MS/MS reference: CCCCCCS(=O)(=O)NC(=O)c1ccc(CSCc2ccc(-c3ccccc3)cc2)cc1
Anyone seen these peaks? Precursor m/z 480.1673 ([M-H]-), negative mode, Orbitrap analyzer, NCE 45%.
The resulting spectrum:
41.998 [5]
132.045 [4]
164.018 [12]
199.058 [22]
281.108 [100]
312.072 [69]
313.082 [17]
480.165 [25]
